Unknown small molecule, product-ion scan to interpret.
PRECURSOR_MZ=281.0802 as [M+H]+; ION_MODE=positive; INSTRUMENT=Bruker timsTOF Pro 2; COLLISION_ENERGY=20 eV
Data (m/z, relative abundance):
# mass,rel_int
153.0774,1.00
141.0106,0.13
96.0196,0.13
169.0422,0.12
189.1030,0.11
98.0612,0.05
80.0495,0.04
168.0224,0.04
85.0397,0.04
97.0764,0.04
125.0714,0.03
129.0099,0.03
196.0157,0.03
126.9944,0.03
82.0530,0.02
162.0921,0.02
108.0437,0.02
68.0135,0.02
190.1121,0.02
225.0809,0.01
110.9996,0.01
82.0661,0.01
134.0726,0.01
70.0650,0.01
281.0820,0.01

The [M+H]+ assignment implies a neutral mass of 281.0802 - 1.0073 = 280.0729 Da.
Mass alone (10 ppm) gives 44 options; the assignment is C12H13ClN4O2, error +0.8 ppm, RDBE 8.
Fragment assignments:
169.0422 C9H10ClO+, loss of C3H4N4O
168.0224 C8H7ClNO+, loss of C4H7N3O
153.0774 C6H9N4O+, loss of C6H5ClO
141.0106 C7H6ClO+, loss of C5H8N4O
96.0196 C3H2N3O+, loss of C9H12ClNO
This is N-[2-(4-chlorophenoxy)propyl]-1H-1,2,3-triazole-4-carboxamide (C12H13ClN4O2): CC(CNC(=O)c1c[nH]nn1)Oc1ccc(Cl)cc1
